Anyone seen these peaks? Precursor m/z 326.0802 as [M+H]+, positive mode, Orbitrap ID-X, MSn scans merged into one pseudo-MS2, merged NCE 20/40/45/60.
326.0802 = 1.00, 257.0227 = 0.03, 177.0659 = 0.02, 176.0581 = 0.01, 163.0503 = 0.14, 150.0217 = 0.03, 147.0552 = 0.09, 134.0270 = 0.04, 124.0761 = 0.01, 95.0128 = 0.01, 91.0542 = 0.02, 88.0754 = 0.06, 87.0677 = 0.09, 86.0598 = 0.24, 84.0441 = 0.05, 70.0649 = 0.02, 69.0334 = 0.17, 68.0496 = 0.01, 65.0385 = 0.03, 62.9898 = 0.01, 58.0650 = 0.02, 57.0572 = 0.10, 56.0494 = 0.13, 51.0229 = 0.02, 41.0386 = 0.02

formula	C13H15N3O5S
precursor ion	C13H16N3O5S+
smiles	O=S(=O)(c1ccc(-c2nnc(C3CC3)o2)o1)N1CCOCC1
name	4-{[5-(5-CYCLOPROPYL-1,3,4-OXADIAZOL-2-YL)FURAN-2-YL]SULFONYL}MORPHOLINE
